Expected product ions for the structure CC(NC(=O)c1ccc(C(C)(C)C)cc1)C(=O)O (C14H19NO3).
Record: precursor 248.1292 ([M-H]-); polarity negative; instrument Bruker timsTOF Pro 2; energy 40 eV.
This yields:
**small peaks, below 5%** 176.1076
**mid-size peaks, 5-30%** 202.1217; 204.1411
**big peaks, above 30% of base peak** 133.1021
CCS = 172.5
